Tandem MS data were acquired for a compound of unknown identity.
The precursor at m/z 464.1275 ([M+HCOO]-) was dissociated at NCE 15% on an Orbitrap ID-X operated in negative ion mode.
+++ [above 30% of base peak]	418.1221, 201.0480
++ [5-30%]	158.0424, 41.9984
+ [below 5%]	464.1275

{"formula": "C20H19F2N3O5", "smiles": "O=C(Nc1ccc(OC(F)F)cc1)NC1CC(=O)N(c2ccc3c(c2)OCCO3)C1"}
